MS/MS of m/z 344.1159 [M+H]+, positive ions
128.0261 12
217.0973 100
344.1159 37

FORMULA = C18H18ClN3O2
PRECURSOR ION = C18H19ClN3O2+
FRAGMENTS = 217.0973 C12H13N2O2+, 128.0261 C6H7ClN+
SMILES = O=C(Nc1cccc(N2CCCCC2=O)c1)Nc1ccccc1Cl
INSTRUMENT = Orbitrap ID-X
COLLISION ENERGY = NCE 20
